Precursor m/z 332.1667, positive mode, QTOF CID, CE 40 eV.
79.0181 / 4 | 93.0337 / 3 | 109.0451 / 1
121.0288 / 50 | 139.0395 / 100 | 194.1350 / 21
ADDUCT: [M+H]+
NEUTRAL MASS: 331.1584
FORMULA: C19H22FNO3
GROUPS: carboxylic acid; tertiary amine; benzene ring; piperidine; furan; aryl fluoride
SMILES: Cc1oc(CN2CCC(Cc3ccccc3F)CC2)cc1C(=O)O
